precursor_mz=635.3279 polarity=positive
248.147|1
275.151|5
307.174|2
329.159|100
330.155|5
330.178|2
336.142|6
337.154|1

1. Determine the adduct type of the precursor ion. [2M+Na]+
2. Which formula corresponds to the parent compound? C15H22N4O3
3. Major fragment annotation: 329.159 C15H22N4NaO3+, 275.151 C14H19N4O2+
4. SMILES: COCCN1CC(C(=O)N2CC(n3cc(C)cn3)C2)CC1=O
5. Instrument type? Bruker timsTOF Pro 2
6. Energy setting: 40 eV
7. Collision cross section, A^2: 243.0
